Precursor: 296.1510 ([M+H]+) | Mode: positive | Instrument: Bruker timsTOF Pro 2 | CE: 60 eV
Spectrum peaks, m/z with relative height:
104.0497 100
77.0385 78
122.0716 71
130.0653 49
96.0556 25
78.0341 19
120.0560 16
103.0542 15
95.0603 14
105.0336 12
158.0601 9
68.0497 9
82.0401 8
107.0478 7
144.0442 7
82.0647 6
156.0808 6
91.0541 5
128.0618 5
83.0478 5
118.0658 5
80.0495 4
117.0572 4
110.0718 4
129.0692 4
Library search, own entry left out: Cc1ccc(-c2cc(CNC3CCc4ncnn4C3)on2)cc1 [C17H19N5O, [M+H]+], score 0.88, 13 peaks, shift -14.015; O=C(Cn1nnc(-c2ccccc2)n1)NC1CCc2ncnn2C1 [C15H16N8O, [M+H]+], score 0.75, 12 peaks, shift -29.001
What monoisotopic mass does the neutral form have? 295.1433
Which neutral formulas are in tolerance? C16H17N5O (+1.4 ppm), C13H18FN5O2 (-2.5 ppm), C9H22N5O4P (+9.4 ppm); 19 CHNOPSFCl formulas within 10 ppm
Formula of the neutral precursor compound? C16H17N5O
Top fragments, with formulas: 158.0601 C10H8NO+; 130.0653 C9H8N+; 122.0716 C6H8N3+; 120.0560 C6H6N3+; 96.0556 C4H6N3+; 95.0603 C5H7N2+; 77.0385 C6H5+; 68.0497 C4H6N+
Diagnostic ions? 77.0385 = phenyl
Functional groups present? secondary amine, benzene ring
Identify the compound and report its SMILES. c1ccc(-c2cc(CNC3CCc4ncnn4C3)on2)cc1
